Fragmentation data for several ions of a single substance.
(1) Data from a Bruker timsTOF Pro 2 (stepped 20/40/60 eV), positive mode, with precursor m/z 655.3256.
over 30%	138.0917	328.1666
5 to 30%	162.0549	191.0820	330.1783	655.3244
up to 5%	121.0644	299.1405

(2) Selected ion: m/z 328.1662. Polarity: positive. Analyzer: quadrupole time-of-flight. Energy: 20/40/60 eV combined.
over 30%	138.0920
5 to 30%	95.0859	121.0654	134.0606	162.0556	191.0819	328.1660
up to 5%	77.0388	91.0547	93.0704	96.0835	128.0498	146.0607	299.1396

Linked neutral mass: 327.1592 from 655.3256 as [2M+H]+, 327.1589 from 328.1662 as [M+H]+
1. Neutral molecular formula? C18H21N3O3
2. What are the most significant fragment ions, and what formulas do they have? from the [2M+H]+ precursor, 328.1666 C18H22N3O3+, 299.1405 C17H19N2O3+, 191.0820 C10H11N2O2+, 162.0549 C9H8NO2+, 138.0917 C8H12NO+
3. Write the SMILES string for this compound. O=C1CC2(NC(=O)C3CNC(=O)c4ccccc43)CCCCC2N1
